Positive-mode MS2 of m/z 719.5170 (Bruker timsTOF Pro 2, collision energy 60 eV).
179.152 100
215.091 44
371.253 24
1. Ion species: [2M+Na]+
2. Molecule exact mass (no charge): 348.2638
3. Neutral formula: C18H32N6O
4. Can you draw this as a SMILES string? CCC1CCCCN1CCNC(=O)Nc1ncn(C2CCCCC2)n1
